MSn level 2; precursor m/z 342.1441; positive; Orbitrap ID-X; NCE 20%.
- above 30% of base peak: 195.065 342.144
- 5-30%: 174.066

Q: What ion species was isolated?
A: [M+H]+
Q: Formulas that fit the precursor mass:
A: C18H19N3O4 (-2.1 ppm), C11H16FN9O3 (+2.4 ppm), C17H22F2NO2P (+3.5 ppm); 28 CHNOPSFCl formulas within 5 ppm
Q: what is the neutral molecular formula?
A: C18H19N3O4
Q: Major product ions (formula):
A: 195.065 C10H11O4+; 174.066 C9H8N3O+
Q: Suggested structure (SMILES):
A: COc1cc(C(=O)Nc2nc3ccccc3n2C)cc(OC)c1OC
Q: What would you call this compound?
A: 3,4,5-trimethoxy-N-(1-methyl-1H-benzimidazol-2-yl)benzamide
